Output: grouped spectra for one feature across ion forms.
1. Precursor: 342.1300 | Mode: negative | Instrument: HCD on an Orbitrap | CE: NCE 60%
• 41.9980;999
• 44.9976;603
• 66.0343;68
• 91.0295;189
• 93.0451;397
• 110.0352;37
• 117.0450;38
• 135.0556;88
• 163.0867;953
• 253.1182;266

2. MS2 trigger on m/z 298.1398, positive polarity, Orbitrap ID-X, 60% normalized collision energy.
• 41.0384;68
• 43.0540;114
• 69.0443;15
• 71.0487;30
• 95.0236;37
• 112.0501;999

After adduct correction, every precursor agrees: 297.1318 from 342.1300 as [M+HCOO]-, 297.1325 from 298.1398 as [M+H]+.
formula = C13H19N3O5
fragments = from the [M+HCOO]- precursor, 253.1182 C12H17N2O4-, 135.0556 C7H7N2O-, 93.0451 C5H5N2-, 91.0295 C5H3N2-, 41.9980 CNO-
smiles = CC(C)C(=O)Nc1ccn(C2CC(O)C(CO)O2)c(=O)n1
